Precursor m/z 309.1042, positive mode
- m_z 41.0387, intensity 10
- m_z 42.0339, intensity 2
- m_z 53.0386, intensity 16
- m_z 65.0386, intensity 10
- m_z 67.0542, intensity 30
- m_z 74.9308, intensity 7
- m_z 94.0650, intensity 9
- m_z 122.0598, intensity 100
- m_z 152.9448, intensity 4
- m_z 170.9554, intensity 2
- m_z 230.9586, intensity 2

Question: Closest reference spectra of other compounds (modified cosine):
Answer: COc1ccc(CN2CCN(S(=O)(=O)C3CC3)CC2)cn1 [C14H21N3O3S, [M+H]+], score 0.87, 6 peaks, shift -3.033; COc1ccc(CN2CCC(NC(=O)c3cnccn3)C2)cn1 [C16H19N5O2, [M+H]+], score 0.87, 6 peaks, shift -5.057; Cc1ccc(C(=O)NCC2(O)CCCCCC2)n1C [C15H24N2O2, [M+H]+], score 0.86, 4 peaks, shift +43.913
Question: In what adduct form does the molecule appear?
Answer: [M+H]+
Question: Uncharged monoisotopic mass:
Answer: 308.0972
Question: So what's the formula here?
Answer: C15H14F2N2O3
Question: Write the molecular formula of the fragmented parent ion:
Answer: C15H15F2N2O3+
Question: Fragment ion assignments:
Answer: 122.0598 C7H8NO+; 94.0650 C6H8N+; 65.0386 C5H5+
Question: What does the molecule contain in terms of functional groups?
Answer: carboxylic acid; amide; benzene ring; aryl fluoride
Question: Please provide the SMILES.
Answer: C(=O)(NC(C(=O)O)c1cc(F)ccc1F)c1cc(C)[nH]c1C
Question: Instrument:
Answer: Orbitrap ID-X, MSn scans merged into one pseudo-MS2
Question: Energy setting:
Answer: merged NCE 15/20/40/60
